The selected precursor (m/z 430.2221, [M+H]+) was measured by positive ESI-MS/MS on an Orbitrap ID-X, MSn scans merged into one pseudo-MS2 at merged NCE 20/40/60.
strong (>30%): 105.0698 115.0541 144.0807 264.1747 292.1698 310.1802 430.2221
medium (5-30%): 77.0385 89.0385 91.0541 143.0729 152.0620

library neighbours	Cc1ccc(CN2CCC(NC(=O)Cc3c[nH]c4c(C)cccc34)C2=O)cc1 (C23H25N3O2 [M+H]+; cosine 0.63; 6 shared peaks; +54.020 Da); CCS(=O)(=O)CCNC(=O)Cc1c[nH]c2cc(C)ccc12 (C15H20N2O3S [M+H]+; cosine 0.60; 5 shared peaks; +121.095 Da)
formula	C24H31NO6
class	Lipids and lipid-like molecules / Prenol lipids
name	Guan-fu base A
smiles	C=C1CC23CC4C5C6(C)CC(OC(C)=O)CC57C2C(O)C1C(OC(C)=O)C3(O)C7N4C6
